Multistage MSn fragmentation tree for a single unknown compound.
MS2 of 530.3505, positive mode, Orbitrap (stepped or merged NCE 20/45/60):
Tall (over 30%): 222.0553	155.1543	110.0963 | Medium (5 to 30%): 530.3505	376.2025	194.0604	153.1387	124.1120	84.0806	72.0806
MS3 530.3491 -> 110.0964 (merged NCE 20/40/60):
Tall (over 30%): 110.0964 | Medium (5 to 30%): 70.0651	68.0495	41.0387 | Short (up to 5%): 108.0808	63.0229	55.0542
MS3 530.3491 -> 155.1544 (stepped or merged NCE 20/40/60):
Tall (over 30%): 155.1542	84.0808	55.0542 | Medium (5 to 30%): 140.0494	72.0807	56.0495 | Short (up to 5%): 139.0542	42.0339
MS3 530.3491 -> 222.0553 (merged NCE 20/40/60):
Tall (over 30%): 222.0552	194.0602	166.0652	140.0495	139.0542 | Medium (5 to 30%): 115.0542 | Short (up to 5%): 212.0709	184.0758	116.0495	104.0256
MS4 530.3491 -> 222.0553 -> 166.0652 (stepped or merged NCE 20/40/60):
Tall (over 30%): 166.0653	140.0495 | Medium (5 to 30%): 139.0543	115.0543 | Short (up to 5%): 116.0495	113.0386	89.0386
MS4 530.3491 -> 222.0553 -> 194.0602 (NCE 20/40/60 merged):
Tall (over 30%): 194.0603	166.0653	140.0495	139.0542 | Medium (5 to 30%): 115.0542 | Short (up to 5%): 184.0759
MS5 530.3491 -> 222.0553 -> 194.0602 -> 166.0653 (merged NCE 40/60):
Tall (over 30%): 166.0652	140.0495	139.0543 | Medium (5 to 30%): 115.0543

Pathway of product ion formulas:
C32H44N5O2+ -(C25H32N4O2)-> C7H12N+
C32H44N5O2+ -(C23H25N3O2)-> C9H19N2+
C32H44N5O2+ -(C18H36N4)-> C14H8NO2+ -(C2O2)-> C12H8N+
C32H44N5O2+ -(C18H36N4)-> C14H8NO2+ -(CO)-> C13H8NO+ -(CO)-> C12H8N+
{"adduct": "[M+H]+", "formula": "C32H43N5O2", "class": "Benzoyl derivatives", "smiles": "O=C(c1ccc(C(=O)N2CCC(N3CCCC3)CC2)c(Nc2ccccc2)c1)N1CCC(N2CCCC2)CC1"}
